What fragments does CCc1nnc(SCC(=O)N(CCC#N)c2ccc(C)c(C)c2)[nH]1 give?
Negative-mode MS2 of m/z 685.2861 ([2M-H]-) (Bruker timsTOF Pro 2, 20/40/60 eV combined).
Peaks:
# +++ (above 30% of base peak)
342.139 [C17H20N5OS-] / 289.112 [C14H17N4OS-] / 168.023 [C6H6N3OS-]
# ++ (5-30%)
142.044 [C5H8N3S-] / 215.130 / 127.019 [C9H3O-] / 128.029 [C4H6N3S-] / 128.027 / 140.030 [C5H6N3S-] / 290.110
# + (below 5%)
140.026 / 215.134
